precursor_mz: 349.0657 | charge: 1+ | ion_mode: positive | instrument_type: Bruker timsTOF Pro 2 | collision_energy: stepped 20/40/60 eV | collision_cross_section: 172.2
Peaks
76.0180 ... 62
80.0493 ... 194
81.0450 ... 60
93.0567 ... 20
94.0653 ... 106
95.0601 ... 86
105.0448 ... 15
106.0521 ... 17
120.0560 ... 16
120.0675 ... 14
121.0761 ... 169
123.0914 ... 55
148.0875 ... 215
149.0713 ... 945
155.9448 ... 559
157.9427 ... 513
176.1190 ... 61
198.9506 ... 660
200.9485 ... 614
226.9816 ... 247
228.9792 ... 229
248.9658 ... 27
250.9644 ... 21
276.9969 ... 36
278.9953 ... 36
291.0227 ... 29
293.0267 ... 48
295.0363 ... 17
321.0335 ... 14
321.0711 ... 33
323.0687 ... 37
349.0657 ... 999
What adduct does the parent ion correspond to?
[M+H]+
MONOISOTOPIC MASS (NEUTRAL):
348.0586
Fragment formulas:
226.9816 C8H8BrN2O+, 198.9506 C6H4BrN2O+, 155.9448 C5H3BrN+, 149.0713 C8H9N2O+, 148.0875 C8H10N3+
Give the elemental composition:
C15H17BrN4O
Write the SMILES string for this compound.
CCN(C(=O)c1cc(C2CC2)nn1C)c1ccc(Br)cn1
